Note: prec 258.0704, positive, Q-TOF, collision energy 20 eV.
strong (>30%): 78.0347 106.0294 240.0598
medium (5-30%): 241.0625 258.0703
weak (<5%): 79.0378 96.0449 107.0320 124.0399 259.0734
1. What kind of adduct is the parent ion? [M+H]+
2. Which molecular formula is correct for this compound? C13H11N3OS
3. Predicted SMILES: Cc1sc(NC(=O)c2ccccn2)c(C#N)c1C
